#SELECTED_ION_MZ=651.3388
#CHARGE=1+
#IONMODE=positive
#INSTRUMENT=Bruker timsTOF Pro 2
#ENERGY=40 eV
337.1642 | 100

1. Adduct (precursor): [2M+Na]+
2. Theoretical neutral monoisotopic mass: 314.1743
3. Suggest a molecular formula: C17H22N4O2
4. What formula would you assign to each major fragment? 337.1642 C17H22N4NaO2+
